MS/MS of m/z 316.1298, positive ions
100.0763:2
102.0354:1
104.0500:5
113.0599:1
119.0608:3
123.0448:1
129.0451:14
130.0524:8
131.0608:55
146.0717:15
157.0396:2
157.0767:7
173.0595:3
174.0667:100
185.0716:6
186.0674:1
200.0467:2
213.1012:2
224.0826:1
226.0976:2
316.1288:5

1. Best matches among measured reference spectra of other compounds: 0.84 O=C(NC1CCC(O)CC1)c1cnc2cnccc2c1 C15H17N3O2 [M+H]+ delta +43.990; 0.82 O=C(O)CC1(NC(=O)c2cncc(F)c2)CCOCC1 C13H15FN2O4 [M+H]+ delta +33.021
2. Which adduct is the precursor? [M+H]+
3. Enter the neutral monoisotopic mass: 315.1219
4. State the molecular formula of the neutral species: C16H17N3O4
5. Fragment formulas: 174.0667 C9H8N3O+; 146.0717 C8H8N3+; 131.0608 C8H7N2+; 130.0524 C8H6N2+; 129.0451 C8H5N2+
6. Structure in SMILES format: O=C(O)CC1(NC(=O)c2cnc3ccccc3n2)CCOCC1
7. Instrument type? Bruker timsTOF Pro 2
8. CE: 40 eV
9. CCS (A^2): 177.4
